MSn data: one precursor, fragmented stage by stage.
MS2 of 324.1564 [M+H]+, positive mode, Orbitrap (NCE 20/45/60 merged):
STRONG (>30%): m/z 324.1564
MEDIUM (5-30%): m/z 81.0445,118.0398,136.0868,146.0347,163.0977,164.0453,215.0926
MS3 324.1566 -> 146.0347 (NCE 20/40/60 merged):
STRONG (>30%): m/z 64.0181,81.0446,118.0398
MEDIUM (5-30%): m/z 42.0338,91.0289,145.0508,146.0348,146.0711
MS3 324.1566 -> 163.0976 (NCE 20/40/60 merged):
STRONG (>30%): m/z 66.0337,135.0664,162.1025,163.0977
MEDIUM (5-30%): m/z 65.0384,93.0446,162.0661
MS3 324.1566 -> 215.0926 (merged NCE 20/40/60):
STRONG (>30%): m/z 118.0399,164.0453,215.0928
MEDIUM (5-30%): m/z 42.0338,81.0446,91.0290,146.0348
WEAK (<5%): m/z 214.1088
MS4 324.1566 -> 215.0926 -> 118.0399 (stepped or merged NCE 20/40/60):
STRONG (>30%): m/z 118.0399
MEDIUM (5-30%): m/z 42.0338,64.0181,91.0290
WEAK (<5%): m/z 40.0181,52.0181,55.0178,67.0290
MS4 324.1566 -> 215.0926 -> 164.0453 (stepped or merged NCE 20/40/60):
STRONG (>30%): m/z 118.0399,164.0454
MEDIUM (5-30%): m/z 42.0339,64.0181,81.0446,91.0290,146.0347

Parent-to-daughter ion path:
C16H18N7O+ -(C9H14N4)-> C7H4N3O+
C16H18N7O+ -(C8H7N3O)-> C8H11N4+
C16H18N7O+ -(C5H7N3)-> C11H11N4O+ -(C5H7NO)-> C6H4N3+
Question: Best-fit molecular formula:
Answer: C16H17N7O
Question: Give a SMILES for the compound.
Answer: Cc1cncnc1N1CCN(C(=O)c2ccc3nccn3n2)CC1
